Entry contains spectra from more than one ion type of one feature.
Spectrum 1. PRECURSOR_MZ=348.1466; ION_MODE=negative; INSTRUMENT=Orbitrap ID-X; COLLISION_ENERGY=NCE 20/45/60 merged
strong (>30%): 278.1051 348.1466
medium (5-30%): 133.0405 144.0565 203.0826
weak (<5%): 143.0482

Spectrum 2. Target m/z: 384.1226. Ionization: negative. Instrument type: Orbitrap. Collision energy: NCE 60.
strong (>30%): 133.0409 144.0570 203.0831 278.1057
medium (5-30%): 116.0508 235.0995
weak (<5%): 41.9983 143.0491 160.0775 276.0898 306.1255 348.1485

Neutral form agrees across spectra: 349.1539 from 348.1466 as [M-H]-; 349.1532 from 384.1226 as [M+Cl]-.
{"formula": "C19H19N5O2", "fragments": "from the [M-H]- precursor, 278.1051 C15H12N5O-, 203.0826 C11H11N2O2-, 144.0565 C8H6N3-, 133.0405 C7H5N2O-", "smiles": "CC(C)C(=O)Nc1cccc(NC(=O)c2cccc(-c3ncn[nH]3)c2)c1"}
